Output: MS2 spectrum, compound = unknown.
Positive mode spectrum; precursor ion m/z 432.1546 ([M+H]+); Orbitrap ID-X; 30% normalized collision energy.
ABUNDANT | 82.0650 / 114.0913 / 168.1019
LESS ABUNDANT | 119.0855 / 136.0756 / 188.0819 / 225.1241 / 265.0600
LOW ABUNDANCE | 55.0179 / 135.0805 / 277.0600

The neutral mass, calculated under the [M+H]+ assumption, is 432.1546 - 1.0073 = 431.1473 Da.
Entry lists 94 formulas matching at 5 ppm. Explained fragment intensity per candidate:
C19H22ClN7O3 +0.1 ppm, 100%
C16H25N5O7S -0.3 ppm, 100%
C18H22N7O4P +0.5 ppm, 100%
C24H21N3O5 -1.8 ppm, 100%
Coverage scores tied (C19H22ClN7O3, C24H21N3O5); formula set to C19H22ClN7O3 (+0.1 ppm, RDBE 12).
Interpretation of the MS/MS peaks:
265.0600 C10H10ClN6O+, loss of C9H13NO2
168.1019 C9H14NO2+, loss of C10H9ClN6O
136.0756 C8H10NO+, loss of C11H13ClN6O2
114.0913 C6H12NO+, loss of C13H11ClN6O2
82.0650 C5H8N+, loss of C14H15ClN6O3
Cleaved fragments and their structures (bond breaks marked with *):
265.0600 *Oc1nc(Nc2cnn(C)c2)nc2[nH]cc(Cl)c12
168.1019 *CC1CN(C(=O)C=C)CC1OC
136.0756 *CC1CN(C(=O)C=C)CC1*
114.0913 *CC1CN(*)CC1OC
In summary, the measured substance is C=CC(=O)N1CC(COc2nc(Nc3cnn(C)c3)nc3[nH]cc(Cl)c23)C(OC)C1, of composition C19H22ClN7O3.
